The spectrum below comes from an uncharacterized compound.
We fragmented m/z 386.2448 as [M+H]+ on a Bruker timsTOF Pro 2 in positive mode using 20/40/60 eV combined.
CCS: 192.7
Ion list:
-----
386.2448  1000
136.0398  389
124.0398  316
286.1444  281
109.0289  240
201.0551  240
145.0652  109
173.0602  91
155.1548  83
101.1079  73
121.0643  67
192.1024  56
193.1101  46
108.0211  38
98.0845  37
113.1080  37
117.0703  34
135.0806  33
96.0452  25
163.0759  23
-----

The [M+H]+ assignment implies a neutral mass of 386.2448 - 1.0073 = 385.2375 Da.
Even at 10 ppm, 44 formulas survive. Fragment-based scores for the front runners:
C19H32FN3O4 -0.4 ppm, 63%
C22H31N3O3 +2.5 ppm, 96%
C16H32N7O2P +5.2 ppm, 85%
C15H28FN9O2 +6.6 ppm, 68%
Of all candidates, C22H31N3O3 explains the product ions best (+2.5 ppm, RDBE 9).
Subformula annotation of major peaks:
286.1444 C17H20NO3+, loss of C5H12N2
201.0551 C12H9O3+, loss of C10H23N3
173.0602 C11H9O2+, loss of C11H23N3O
145.0652 C10H9O+, loss of C12H23N3O2
136.0398 C7H6NO2+, loss of C15H26N2O
124.0398 C6H6NO2+, loss of C16H26N2O
109.0289 C6H5O2+, loss of C16H27N3O
For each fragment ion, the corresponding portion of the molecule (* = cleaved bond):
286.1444 *C(CNC(=O)c1occc1COc1ccccc1)C(C)C
201.0551 *C(=O)c1occc1COc1ccccc1
173.0602 *c1occc1COc1ccccc1
136.0398 *CNC(=O)c1occc1C*
The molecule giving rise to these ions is C(CNC(=O)c1occc1COc1ccccc1)(C(C)C)N1CCN(C)CC1 (C22H31N3O3).
